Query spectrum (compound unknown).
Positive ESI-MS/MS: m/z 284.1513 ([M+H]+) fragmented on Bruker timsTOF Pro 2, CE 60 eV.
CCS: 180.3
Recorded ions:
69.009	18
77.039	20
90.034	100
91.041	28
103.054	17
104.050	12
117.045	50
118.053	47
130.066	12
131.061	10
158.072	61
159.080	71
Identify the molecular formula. C15H17N5O
Putative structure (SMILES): Cc1nnc(-c2ccc(-c3nc(C(C)(C)C)no3)cc2)[nH]1
What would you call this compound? 3-tert-butyl-5-[4-(5-methyl-4H-1,2,4-triazol-3-yl)phenyl]-1,2,4-oxadiazole
